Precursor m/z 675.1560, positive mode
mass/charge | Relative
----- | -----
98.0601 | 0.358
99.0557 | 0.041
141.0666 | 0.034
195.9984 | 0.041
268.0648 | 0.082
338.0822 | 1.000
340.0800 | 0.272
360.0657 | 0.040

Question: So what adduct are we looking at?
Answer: [2M+H]+
Question: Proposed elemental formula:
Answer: C14H13ClFN5O2
Question: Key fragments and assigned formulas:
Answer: 99.0557 C4H7N2O+; 98.0601 C5H8NO+
Question: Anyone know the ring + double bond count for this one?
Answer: 10
Question: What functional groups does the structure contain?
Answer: amide, lactam, benzene ring, aryl fluoride, aryl chloride
Question: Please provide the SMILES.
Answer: C1C(NC(=O)c2cn(-c3cccc(Cl)c3F)nn2)CC(=O)N1C
Question: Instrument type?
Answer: Bruker timsTOF Pro 2
Question: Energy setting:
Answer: stepped 20/40/60 eV
Question: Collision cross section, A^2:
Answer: 245.0
